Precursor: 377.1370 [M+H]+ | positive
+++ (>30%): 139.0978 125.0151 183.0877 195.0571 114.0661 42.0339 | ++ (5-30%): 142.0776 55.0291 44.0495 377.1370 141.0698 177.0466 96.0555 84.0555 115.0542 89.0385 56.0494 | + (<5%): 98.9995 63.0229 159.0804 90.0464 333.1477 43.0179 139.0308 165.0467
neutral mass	376.1302
formula	C18H21ClN4O3
smiles	Cc1nnc2n1CC(C(=O)O)N(C(=O)CC(C)Cc1ccc(Cl)cc1)C2
name	7-[4-(4-chlorophenyl)-3-methylbutanoyl]-3-methyl-5H,6H,7H,8H-[1,2,4]triazolo[4,3-a]pyrazine-6-carboxylic acid
instrument	Orbitrap ID-X, MSn scans merged into one pseudo-MS2
collision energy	NCE 20/30/40/60 merged
